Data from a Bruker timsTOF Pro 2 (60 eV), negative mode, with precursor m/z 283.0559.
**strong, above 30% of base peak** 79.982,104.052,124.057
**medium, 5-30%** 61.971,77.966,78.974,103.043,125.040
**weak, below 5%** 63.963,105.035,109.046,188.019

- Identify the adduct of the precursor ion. [M-H]-
- Neutral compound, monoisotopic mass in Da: 284.0631
- Deduce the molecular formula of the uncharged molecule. C12H13FN2O3S
- What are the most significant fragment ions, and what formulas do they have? 79.982 H2NO2S-, 78.974 HNO2S-, 77.966 NO2S-
- Sum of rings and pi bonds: 7
- Predicted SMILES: Cc1cc(F)cc(S(=O)(=O)NCCc2cnoc2)c1
